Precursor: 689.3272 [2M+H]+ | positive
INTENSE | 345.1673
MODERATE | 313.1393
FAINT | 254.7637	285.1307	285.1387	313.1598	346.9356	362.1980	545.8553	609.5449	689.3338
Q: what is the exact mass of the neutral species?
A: 344.1597
Q: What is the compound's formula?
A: C16H20N6O3
Q: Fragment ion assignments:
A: 345.1673 C16H21N6O3+
Q: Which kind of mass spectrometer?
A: Bruker timsTOF Pro 2
Q: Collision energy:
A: 20 eV
Q: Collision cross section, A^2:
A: 205.8
